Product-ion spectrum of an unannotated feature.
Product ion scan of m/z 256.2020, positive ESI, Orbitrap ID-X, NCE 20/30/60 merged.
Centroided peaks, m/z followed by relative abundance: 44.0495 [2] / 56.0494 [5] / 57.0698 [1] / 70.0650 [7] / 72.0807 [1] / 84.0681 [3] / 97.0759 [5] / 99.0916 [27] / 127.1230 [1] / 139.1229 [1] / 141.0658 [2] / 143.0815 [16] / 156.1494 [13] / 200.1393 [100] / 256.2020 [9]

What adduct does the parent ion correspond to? [M+H]+. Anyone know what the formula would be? C13H25N3O2. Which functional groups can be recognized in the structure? secondary amine, tertiary amine, carbamate, piperazine. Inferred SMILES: N1CC(CN2CCN(C(=O)OC(C)(C)C)CC2)C1.
